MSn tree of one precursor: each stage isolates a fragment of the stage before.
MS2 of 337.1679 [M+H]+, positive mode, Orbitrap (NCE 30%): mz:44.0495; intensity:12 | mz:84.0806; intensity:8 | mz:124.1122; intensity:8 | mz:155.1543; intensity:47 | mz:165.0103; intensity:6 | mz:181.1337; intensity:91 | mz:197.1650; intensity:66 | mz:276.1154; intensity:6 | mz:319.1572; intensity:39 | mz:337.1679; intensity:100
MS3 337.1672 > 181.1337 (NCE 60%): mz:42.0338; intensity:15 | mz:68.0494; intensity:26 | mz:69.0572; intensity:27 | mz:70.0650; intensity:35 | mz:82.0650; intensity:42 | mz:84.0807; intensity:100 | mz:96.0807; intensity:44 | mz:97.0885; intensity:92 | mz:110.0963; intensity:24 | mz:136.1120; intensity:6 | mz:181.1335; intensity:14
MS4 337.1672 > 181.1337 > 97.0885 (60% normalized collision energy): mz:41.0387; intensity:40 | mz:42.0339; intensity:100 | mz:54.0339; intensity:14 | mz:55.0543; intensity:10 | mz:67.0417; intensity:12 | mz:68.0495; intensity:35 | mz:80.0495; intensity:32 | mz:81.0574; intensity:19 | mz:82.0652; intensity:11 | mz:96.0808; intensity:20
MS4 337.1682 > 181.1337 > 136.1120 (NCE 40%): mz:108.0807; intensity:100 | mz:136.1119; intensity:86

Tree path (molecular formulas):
C18H26ClN2O2+ -(C8H9ClO)-> C10H17N2O+ -(C4H6NO)-> C6H11N+
C18H26ClN2O2+ -(C8H9ClO)-> C10H17N2O+ -(CH3NO)-> C9H14N+
1. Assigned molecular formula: C18H25ClN2O2
2. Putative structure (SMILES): CN1CCCC1C1CCCN1C(=O)CC(O)c1ccc(Cl)cc1
